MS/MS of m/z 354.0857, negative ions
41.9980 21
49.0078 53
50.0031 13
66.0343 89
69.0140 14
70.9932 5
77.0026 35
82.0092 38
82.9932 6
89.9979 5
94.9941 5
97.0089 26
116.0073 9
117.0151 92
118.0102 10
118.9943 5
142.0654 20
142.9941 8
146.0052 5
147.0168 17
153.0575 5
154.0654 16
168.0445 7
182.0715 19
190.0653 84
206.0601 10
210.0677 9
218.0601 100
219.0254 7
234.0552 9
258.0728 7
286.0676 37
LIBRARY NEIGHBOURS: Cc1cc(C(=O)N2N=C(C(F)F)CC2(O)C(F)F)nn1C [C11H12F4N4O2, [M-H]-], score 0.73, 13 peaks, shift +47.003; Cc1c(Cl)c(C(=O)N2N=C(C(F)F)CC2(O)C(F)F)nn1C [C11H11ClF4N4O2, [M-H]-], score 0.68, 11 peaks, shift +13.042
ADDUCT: [M-H]-
FORMULA: C16H13F4N3O2
PRECURSOR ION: C16H12F4N3O2-
FRAGMENTS: 182.0715 C11H8N3-; 142.0654 C10H8N-; 66.0343 C4H4N-; 49.0078 C4H-; 41.9980 CNO-
DIAGNOSTIC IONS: 41.9980 = cyanate
SMILES: O=C(c1ccccc1-n1cccc1)N1N=C(C(F)F)CC1(O)C(F)F
INSTRUMENT: Orbitrap ID-X
COLLISION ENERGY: NCE 60%
